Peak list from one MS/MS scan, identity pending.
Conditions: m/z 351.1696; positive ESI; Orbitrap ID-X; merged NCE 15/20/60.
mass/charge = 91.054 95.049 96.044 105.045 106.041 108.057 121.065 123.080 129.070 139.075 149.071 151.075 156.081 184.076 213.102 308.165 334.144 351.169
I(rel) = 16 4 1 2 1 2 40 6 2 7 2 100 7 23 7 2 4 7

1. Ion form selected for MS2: [M+H]+
2. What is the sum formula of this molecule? C21H22N2O3
3. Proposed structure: COc1ccc(OC)c(CNC(=O)c2cc(-c3ccccc3)cn2C)c1
4. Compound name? N-[(2,5-DIMETHOXYPHENYL)METHYL]-1-METHYL-4-PHENYL-1H-PYRROLE-2-CARBOXAMIDE
